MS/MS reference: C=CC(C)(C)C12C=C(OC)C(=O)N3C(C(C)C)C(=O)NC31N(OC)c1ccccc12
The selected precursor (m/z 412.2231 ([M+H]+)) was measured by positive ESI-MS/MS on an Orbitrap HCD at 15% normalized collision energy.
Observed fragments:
**> 30 %** 380.198	381.205
**5–30 %** 256.133	312.135	313.142	344.161	350.187	412.223
**≤ 5 %** 280.109	343.153	349.178	382.212
